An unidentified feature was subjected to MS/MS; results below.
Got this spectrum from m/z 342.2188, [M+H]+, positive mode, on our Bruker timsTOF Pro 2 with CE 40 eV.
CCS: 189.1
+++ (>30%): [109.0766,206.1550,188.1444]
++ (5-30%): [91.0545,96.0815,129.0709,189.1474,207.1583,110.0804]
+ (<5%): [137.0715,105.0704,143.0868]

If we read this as [M+H]+, the neutral should be 342.2188 - 1.0073 = 341.2115 Da.
Neutral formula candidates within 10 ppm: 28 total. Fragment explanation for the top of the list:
C17H28FN3O3 +0.2 ppm, 93%
C20H27N3O2 +3.5 ppm, 96%
C15H28ClN7 +6.0 ppm, 88%
C17H31N3O2S -6.4 ppm, 91%
C13H24FN9O +8.0 ppm, 96%
Rather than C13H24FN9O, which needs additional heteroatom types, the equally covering C20H27N3O2 is selected (+3.5 ppm, RDBE 9).
Identify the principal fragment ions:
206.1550 C13H20NO+, loss of C7H8N2O
188.1444 C13H18N+, loss of C7H10N2O2
137.0715 C7H9N2O+, loss of C13H19NO
129.0709 C10H9+, loss of C10H19N3O2
109.0766 C6H9N2+, loss of C14H19NO2
96.0815 C6H10N+, loss of C14H18N2O2
91.0545 C7H7+, loss of C13H21N3O2; benzyl/tropylium
Identified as Cc1n[nH]c(C)c1CC(=O)N1CCCC(CO)(Cc2ccccc2)C1 (molecular formula C20H27N3O2).
